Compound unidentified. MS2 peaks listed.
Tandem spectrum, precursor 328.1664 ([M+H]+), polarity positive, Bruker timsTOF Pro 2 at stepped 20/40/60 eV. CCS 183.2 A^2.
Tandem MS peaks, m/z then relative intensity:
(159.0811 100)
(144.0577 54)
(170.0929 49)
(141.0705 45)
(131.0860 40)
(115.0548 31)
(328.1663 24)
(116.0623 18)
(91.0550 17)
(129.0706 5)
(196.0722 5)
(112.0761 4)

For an [M+H]+ ion, the uncharged species has mass 328.1664 - 1.0073 = 327.1591 Da.
The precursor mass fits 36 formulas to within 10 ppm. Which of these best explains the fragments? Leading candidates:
C15H22FN3O4 -1.0 ppm, 88%
C18H21N3O3 +2.5 ppm, 100%
C13H22ClN7O +5.2 ppm, 88%
C12H22N7O2P +5.7 ppm, 100%
C11H18FN9O2 +7.3 ppm, 99%
Tie-break: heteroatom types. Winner C18H21N3O3 (+2.5 ppm, RDBE 10); runner-up C12H22N7O2P needs more element kinds.
Can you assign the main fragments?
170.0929 C7H12N3O2+, loss of C11H10O
159.0811 C11H11O+, loss of C7H11N3O2
141.0705 C11H9+, loss of C7H13N3O3
131.0860 C10H11+, loss of C8H11N3O3
116.0623 C9H8+, loss of C9H14N3O3
115.0548 C9H7+, loss of C9H15N3O3
91.0550 C7H7+, loss of C11H15N3O3; benzyl/tropylium
Substructures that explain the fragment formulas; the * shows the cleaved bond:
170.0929 *N1CCC(c2n[nH]c(=O)o2)CC1
159.0811 *C(=O)C1CC1c1cccc(C)c1
131.0860 *C1CC1c1cccc(C)c1
116.0623 *c1cccc(C2CC2*)c1
These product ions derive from Cc1cccc(C2CC2C(=O)N2CCC(c3n[nH]c(=O)o3)CC2)c1, molecular formula C18H21N3O3.
